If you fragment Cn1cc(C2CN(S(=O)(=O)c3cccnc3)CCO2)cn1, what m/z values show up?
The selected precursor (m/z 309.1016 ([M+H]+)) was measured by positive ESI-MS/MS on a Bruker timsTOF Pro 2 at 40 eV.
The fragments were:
TALL, over 30% | 109.077 [C6H9N2+] 111.056 [C5H7N2O+] 136.088 [C7H10N3+]
MEDIUM, 5 to 30% | 78.034 [C5H4N+] 79.041 [C5H5N+] 80.049 [C5H6N+] 84.045 [C4H6NO+] 95.061 [C5H7N2+] 107.061 [C6H7N2+] 164.082 [C8H10N3O+] 166.098 [C8H12N3O+] 167.105
Ion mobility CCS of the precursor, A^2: 169.8
